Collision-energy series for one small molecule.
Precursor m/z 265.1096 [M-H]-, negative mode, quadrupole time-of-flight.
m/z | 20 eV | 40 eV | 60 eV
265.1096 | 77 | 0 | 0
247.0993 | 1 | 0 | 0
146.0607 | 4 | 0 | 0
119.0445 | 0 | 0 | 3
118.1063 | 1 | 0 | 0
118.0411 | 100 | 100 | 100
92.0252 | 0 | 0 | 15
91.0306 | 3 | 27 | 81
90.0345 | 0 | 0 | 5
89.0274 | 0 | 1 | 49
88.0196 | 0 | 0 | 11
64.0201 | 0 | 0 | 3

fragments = 118.0411 C6H4N3-
formula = C15H14N4O
name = N-(2,4-dimethylphenyl)-[1,2,4]triazolo[4,3-a]pyridine-6-carboxamide
smiles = N(C(=O)c1ccc2nncn2c1)c1ccc(C)cc1C
